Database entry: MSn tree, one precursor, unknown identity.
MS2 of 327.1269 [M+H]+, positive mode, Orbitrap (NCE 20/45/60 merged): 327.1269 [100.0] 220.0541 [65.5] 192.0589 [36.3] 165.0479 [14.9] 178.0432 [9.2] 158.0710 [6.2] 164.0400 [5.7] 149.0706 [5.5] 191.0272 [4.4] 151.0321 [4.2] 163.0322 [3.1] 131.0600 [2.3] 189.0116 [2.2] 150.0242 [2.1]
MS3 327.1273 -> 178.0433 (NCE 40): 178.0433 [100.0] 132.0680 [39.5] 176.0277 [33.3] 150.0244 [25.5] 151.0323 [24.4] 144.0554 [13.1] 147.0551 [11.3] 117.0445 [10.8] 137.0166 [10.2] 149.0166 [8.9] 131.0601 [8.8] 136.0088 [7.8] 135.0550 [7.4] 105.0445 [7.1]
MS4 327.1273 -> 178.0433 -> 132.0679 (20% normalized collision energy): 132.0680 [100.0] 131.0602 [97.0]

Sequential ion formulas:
C17H19N4OS+ -(C9H11NO)-> C8H8N3S+ -(NS)-> C8H8N2+
Formula: C17H18N4OS
Smiles: CN(C)c1ccnc2sc(C(=O)NCc3ccccc3)c(N)c12
Name: 3-amino-N-benzyl-4-(dimethylamino)thieno[2,3-b]pyridine-2-carboxamide
